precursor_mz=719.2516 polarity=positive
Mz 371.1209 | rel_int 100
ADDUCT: [2M+Na]+
FORMULA: C18H21FN2O2S
INSTRUMENT: Bruker timsTOF Pro 2
COLLISION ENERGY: 60 eV
CCS: 254.5
